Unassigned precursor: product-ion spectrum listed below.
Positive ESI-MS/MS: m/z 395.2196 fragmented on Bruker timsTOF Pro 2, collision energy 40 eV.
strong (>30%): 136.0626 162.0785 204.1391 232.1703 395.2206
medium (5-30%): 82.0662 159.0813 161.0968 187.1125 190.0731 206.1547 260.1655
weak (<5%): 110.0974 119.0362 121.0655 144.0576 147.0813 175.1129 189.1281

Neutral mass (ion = [M+H]+): 395.2196 - 1.0073 = 394.2123 Da.
Taking C21H26N6O2 from the 66 candidates at 10 ppm (+1.5 ppm error, RDBE 12).
Interpreting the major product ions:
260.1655 C16H22NO2+, loss of C5H5N5
232.1703 C15H22NO+, loss of C6H5N5O
206.1547 C13H20NO+, loss of C8H7N5O
204.1391 C13H18NO+, loss of C8H9N5O
187.1125 C13H15O+, loss of C8H12N6O
162.0785 C7H8N5+, loss of C14H19NO2
159.0813 C11H11O+, loss of C10H16N6O
136.0626 C5H6N5+, loss of C16H21NO2; protonated adenine
82.0662 C5H8N+, loss of C16H19N5O2
Match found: C21H26N6O2 / COc1cccc(CC2CCN(C(=O)C(C)n3cnc4c(N)ncnc43)CC2)c1
